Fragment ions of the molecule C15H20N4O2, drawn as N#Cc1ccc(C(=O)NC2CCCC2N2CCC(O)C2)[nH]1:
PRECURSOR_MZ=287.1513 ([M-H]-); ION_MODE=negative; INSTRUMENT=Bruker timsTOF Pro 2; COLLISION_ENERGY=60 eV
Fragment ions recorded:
strong (>30%): 91.0305 [C5H3N2-]
medium (5-30%): 89.0158 [C5HN2-] 90.0225 [C5H2N2-]
weak (<5%): 158.0398
CCS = 173.1
